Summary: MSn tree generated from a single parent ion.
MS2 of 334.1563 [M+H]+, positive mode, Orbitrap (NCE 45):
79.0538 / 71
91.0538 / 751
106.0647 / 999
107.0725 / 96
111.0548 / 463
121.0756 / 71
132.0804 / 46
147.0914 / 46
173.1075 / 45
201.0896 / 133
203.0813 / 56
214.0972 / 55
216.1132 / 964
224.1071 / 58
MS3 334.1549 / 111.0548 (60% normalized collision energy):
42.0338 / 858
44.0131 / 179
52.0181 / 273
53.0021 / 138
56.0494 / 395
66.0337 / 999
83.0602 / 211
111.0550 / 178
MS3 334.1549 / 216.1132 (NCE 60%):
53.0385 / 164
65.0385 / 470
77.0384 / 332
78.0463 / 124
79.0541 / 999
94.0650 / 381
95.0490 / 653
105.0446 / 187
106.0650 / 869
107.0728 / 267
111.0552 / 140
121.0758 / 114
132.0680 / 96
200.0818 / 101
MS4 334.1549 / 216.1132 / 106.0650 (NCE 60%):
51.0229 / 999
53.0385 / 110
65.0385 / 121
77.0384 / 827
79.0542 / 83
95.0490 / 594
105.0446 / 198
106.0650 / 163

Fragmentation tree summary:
C20H20N3O2+, minus C15H13NO gives C5H7N2O+
C20H20N3O2+, minus C8H6O gives C12H14N3O+, minus C5H6N2O gives C7H8N+
1. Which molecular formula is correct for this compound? C20H19N3O2
2. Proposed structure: Cc1ccc(Oc2ccc(N(C)C(=O)Cc3ccccc3)cc2)nn1
